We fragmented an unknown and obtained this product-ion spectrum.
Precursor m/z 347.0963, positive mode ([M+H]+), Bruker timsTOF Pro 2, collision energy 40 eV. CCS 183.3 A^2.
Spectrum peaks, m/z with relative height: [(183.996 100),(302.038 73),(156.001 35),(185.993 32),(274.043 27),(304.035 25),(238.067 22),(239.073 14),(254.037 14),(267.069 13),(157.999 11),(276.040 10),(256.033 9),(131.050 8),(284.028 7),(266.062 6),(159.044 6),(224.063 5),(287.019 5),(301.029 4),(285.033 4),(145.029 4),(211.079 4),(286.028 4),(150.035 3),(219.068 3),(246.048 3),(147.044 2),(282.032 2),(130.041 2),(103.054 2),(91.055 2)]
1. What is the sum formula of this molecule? C18H16ClFN2O2
2. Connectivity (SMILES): c1c(Cl)ccc(NC(=O)c2oc3ccccc3c2CN(C)C)c1F
